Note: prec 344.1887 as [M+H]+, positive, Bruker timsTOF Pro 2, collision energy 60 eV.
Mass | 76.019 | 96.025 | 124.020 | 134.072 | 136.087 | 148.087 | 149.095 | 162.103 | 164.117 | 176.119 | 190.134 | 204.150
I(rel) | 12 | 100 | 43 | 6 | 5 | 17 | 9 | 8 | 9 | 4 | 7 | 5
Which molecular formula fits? C18H22FN5O
Groups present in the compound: amide, pyridine, piperidine, aryl fluoride
Best-matching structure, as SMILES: C1CCc2nnc(C3CCCN(C(=O)c4cncc(F)c4)C3)n2CC1
Exam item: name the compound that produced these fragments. 3-fluoro-5-(3-{5H,6H,7H,8H,9H-[1,2,4]triazolo[4,3-a]azepin-3-yl}piperidine-1-carbonyl)pyridine
